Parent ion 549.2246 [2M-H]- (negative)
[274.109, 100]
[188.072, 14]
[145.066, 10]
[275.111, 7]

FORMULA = C15H17NO4
PRECURSOR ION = C30H33N2O8-
RDBE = 8
SMILES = Cc1ccc2c(c1)C=C(C(=O)NC(C)CC(=O)O)CO2
INSTRUMENT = Bruker timsTOF Pro 2
COLLISION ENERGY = 20/40/60 eV combined
CCS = 221.0
